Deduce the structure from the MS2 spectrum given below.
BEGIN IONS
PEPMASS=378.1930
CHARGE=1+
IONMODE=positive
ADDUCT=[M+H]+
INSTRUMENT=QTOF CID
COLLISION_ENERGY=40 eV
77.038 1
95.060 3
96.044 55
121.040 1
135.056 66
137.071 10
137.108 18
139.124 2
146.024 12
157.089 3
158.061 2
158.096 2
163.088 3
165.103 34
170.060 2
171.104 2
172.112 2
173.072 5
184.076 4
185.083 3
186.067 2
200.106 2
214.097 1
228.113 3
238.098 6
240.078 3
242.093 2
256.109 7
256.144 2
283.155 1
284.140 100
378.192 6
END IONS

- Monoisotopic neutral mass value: 377.1852
- Precursor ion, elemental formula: C21H24N5O2+
- Key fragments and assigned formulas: 284.140 C16H18N3O2+; 256.109 C14H14N3O2+; 238.098 C14H12N3O+; 165.103 C9H13N2O+; 146.024 C8H4NO2+; 137.108 C8H13N2+; 137.071 C7H9N2O+; 135.056 C7H7N2O+
- The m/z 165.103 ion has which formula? C9H13N2O+
- Seeing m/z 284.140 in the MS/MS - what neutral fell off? C5H6N2
- Determine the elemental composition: C21H23N5O2
- Double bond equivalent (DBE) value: 13
- Please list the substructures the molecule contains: amide, benzene ring, pyridine, pyrazole
- Resolved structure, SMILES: CCn1nc(C(C)C)cc1C(=O)Nc1cccc(C(=O)Nc2ccncc2)c1
